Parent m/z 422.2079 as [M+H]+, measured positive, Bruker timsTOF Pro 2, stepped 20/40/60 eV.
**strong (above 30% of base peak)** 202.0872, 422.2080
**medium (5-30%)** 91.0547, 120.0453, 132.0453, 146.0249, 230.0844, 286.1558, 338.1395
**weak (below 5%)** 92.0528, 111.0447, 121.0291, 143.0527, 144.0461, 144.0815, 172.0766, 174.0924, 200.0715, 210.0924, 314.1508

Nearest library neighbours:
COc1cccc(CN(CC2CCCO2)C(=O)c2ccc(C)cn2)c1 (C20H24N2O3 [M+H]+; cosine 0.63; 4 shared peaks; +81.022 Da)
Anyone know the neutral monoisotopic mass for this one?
421.2002
Formula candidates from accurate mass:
C24H27N3O4 (+1.1 ppm), C12H33ClN7O5P (+8.8 ppm), C13H31Cl2F2N9 (-9.8 ppm); 111 CHNOPSFCl formulas within 10 ppm
Anyone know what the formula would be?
C24H27N3O4
Fragment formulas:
286.1558 C16H20N3O2+; 230.0844 C13H12NO3+; 202.0872 C12H12NO2+; 120.0453 C7H6NO+; 91.0547 C7H7+
Groups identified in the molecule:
amide, benzene ring
Annotated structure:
CC(C)c1noc(-c2ccc(NC(=O)C3(OCc4ccccc4)CCOCC3)cc2)n1
